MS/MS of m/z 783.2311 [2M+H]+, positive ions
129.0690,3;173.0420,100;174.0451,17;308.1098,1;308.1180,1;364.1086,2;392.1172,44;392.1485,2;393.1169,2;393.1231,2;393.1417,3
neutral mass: 391.1103
formula: C20H17N5O2S
precursor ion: C40H35N10O4S2+
fragments: 173.0420 C11H9S+
smiles: O=C(COc1ccc(-n2cnnn2)cc1)NC(c1ccccc1)c1cccs1
instrument: Bruker timsTOF Pro 2
collision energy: 40 eV
ccs: 274.7
